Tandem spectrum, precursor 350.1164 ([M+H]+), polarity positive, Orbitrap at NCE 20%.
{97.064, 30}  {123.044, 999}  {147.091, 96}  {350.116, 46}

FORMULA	C16H19N3O4S
SMILES	Cc1cc(C(=O)NCCN2c3ccccc3N(C)S2(=O)=O)c(C)o1
